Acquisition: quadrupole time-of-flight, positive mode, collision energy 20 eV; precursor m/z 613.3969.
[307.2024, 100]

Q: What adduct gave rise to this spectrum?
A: [2M+H]+
Q: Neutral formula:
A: C17H26N2O3
Q: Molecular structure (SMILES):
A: CCOc1ccc(CNC(=O)NCC2CCCC2O)cc1C
